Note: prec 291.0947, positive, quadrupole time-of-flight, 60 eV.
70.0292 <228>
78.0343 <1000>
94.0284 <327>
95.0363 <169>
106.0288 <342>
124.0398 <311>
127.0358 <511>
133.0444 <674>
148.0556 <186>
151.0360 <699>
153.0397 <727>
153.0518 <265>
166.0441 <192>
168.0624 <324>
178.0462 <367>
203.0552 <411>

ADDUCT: [M+H]+
FORMULA: C15H12F2N2O2
FRAGMENTS: 153.0397 C8H5F2N+, 151.0360 C9H5F2+, 133.0444 C9H6F+, 127.0358 C7H5F2+, 78.0343 C5H4N+
SMILES: O=C(c1ccc(O)nc1)N1CCc2c(F)ccc(F)c2C1
